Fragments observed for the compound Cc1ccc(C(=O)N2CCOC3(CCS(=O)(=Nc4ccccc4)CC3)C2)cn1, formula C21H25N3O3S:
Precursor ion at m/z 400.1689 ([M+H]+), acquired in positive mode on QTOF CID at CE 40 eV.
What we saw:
strong (>30%): 92.050 120.045
medium (5-30%): 108.045 113.043 138.055 293.133
weak (<5%): 163.087 164.071
CCS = 198.9
